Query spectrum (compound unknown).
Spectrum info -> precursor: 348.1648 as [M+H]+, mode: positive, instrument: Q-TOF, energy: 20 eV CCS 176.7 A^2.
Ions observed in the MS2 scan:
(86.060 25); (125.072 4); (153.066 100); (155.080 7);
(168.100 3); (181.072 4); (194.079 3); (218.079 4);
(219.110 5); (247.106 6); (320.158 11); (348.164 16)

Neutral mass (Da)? 347.1569
What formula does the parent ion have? C14H21F3N5O2+
Anyone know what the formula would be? C14H20F3N5O2
DBE: 6
Which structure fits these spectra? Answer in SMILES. CN(C)C(=O)Cn1cc(C(=O)N2CCCCCC2C(F)(F)F)nn1
Name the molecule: N,N-dimethyl-2-{4-[2-(trifluoromethyl)azepane-1-carbonyl]-1H-1,2,3-triazol-1-yl}acetamide
